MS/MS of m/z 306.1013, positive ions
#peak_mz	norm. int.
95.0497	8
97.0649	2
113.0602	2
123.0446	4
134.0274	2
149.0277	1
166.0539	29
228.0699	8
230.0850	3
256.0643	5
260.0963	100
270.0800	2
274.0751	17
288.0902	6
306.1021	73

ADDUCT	[M+H]+
FORMULA	C12H19NO6S
FRAGMENTS	274.0751 C11H16NO5S+, 260.0963 C11H18NO4S+, 228.0699 C10H14NO3S+, 166.0539 C5H12NO3S+, 95.0497 C6H7O+
RDBE	4
NAME	1-[(4-methoxy-1,1-dioxo-1lambda6-thiolan-3-yl)carbamoyl]-2,2-dimethylcyclopropane-1-carboxylic acid
SMILES	COC1CS(=O)(=O)CC1NC(=O)C1(C(=O)O)CC1(C)C
INSTRUMENT	Bruker timsTOF Pro 2
COLLISION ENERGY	20 eV
CCS	165.7
